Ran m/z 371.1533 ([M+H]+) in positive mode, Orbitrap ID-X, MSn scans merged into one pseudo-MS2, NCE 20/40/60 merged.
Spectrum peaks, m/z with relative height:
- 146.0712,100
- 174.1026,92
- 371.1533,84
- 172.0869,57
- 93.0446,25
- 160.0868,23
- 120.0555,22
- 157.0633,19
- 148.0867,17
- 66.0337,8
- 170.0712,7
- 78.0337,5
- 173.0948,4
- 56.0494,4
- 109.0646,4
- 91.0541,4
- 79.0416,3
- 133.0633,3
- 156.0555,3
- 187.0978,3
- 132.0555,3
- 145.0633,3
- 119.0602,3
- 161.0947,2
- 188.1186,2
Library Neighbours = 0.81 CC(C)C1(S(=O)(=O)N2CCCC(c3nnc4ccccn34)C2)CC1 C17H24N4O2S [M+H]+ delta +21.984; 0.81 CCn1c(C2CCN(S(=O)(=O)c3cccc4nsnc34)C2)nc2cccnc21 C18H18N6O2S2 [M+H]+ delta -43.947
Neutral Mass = 370.1463
Formula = C19H22N4O2S
Groups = sulfonamide; benzene ring; pyridine; pyrrolidine; imidazole
Smiles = C1CN(S(=O)(=O)c2cccc(C)c2)CC1c1nc2cccnc2n1CC
Name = 3-{3-ETHYL-3H-IMIDAZO[4,5-B]PYRIDIN-2-YL}-1-(3-METHYLBENZENESULFONYL)PYRROLIDINE
